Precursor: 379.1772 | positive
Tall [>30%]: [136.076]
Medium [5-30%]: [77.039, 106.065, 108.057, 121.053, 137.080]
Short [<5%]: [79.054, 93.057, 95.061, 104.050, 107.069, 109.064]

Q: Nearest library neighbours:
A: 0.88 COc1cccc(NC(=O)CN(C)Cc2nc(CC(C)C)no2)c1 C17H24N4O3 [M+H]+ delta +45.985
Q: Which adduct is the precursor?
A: [M+H]+
Q: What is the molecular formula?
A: C21H22N4O3
Q: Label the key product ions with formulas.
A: 136.076 C8H10NO+; 108.057 C5H6N3+; 106.065 C7H8N+
Q: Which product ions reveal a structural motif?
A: 77.039 = phenyl
Q: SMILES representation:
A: COc1cccc(NC(=O)CN(Cc2nc(C3CC3)no2)c2ccccc2)c1
Q: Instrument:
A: Bruker timsTOF Pro 2
Q: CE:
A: 60 eV
Q: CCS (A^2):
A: 192.2
